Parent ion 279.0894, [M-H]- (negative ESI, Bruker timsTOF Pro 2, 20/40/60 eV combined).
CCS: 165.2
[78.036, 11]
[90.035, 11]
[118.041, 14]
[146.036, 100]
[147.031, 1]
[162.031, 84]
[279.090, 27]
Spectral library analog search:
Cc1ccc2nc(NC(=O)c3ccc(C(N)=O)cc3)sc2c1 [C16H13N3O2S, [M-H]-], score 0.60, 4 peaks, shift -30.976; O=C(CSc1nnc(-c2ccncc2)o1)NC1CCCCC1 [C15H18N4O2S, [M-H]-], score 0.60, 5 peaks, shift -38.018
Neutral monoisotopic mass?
280.0960
Provide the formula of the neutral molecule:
C15H12N4O2
Assign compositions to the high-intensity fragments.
90.035 C6H4N-; 78.036 C5H4N-
Ring/double-bond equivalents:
12
Functional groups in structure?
amide, benzene ring, pyridine
Enter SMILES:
Cc1ccc(-c2nonc2NC(=O)c2cccnc2)cc1
